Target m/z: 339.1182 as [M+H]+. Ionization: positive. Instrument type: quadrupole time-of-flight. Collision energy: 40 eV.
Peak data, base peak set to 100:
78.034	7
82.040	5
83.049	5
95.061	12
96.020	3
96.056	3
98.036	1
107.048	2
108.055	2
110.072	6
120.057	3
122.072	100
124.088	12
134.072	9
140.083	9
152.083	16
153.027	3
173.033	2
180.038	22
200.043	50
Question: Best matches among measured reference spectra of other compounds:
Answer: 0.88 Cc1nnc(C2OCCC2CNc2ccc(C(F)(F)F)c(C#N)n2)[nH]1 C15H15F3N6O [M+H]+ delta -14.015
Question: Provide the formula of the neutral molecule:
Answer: C14H13F3N6O
Question: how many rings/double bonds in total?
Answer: 10
Question: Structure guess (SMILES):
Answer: c1n[nH]c(C2OCCC2CNc2nc(C(F)(F)F)ccc2C#N)n1
